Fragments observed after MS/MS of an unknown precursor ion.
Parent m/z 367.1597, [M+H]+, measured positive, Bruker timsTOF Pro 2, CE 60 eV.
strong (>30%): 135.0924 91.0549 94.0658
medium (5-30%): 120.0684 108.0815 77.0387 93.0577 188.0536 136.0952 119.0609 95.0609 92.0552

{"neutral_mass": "366.1514", "precursor_ion": "C20H23N4OS+", "fragments": "135.0924 C8H11N2+, 120.0684 C7H8N2+, 108.0815 C7H10N+, 94.0658 C6H8N+, 91.0549 C7H7+", "diagnostic_ions": "91.0549 = benzyl/tropylium, 77.0387 = phenyl", "formula": "C20H22N4OS", "rdbe": "12", "groups": "amide; benzene ring; pyrazole; thiazole", "smiles": "Cc1nc(Cc2ccccc2)sc1C(=O)NC1CCCc2nn(C)cc21"}
